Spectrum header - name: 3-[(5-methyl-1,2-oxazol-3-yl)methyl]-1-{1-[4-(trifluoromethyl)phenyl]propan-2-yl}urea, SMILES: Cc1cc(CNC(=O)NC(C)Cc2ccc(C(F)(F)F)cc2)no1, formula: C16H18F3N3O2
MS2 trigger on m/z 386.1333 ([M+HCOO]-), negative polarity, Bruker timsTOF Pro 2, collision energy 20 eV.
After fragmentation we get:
**intense, >30%** 82.030, 154.061, 159.042, 180.077, 340.127
**moderate, 5-30%** 386.133
**faint, <5%** 84.046
